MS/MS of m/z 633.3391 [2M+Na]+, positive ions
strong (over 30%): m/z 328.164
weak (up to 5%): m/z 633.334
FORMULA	C16H23N3O3
FRAGMENTS	328.164 C16H23N3NaO3+
GROUPS	ester, amide, methoxy, pyrrolidine, imidazole
SMILES	COC(=O)CC1CCCN1C(=O)c1cn2c(n1)CC(C)CC2
NAME	methyl 2-(1-{7-methyl-5H,6H,7H,8H-imidazo[1,2-a]pyridine-2-carbonyl}pyrrolidin-2-yl)acetate
INSTRUMENT	Bruker timsTOF Pro 2
COLLISION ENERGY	20 eV
CCS	259.0
